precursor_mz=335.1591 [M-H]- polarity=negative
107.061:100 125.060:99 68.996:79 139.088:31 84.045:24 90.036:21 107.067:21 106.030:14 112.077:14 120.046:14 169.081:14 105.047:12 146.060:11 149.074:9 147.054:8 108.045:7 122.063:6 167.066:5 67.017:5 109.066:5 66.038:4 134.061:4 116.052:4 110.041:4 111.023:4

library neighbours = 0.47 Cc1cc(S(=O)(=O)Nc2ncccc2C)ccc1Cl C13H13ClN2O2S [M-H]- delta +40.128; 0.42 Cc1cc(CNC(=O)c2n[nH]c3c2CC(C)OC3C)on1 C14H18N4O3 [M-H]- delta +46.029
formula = C15H23F3N2O3
fragments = 139.088 C7H11N2O-, 125.060 C7H9O2-, 120.046 C7H6NO-, 112.077 C6H10NO-, 107.061 C6H7N2-, 106.030 C6H4NO-, 84.045 C4H6NO-, 68.996 CF3-
smiles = CC(=O)NC1CCC(C(F)(F)F)N(C(=O)CC2CCOCC2)C1
instrument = Bruker timsTOF Pro 2
collision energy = 60 eV
ccs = 171.7
